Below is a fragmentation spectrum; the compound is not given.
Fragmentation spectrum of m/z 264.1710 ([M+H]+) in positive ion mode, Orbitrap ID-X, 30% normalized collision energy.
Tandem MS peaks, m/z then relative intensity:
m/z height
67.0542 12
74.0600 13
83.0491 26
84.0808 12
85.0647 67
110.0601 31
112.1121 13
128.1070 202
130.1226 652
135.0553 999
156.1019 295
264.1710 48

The [M+H]+ assignment implies a neutral mass of 264.1710 - 1.0073 = 263.1637 Da.
The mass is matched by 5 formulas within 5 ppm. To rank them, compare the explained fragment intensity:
C14H21N3O2 +1.3 ppm, 100%
C11H22FN3O3 -3.0 ppm, 56%
C12H26NO3P -5.0 ppm, 56%
C7H21N9S -1.3 ppm, 2%
C9H22ClN7 +4.6 ppm, 2%
Of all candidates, C14H21N3O2 explains the product ions best (+1.3 ppm, RDBE 6).
My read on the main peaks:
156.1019 C8H14NO2+, loss of C6H8N2
135.0553 C7H7N2O+, loss of C7H15NO
130.1226 C7H16NO+, loss of C7H6N2O
128.1070 C7H14NO+, loss of C7H8N2O
110.0601 C6H8NO+, loss of C8H14N2O
85.0647 C5H9O+, loss of C9H13N3O
Cleavage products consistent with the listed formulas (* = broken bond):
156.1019 *C(=O)N(CC)CC1CCCO1
135.0553 *C(=O)Nc1ccncc1C
130.1226 *N(CC)CC1CCCO1
128.1070 *N(CC)CC1CCCO1
Verdict: 3-ethyl-1-(3-methylpyridin-4-yl)-3-[(oxolan-2-yl)methyl]urea, formula C14H21N3O2, SMILES c1cncc(C)c1NC(=O)N(CC)CC1CCCO1.
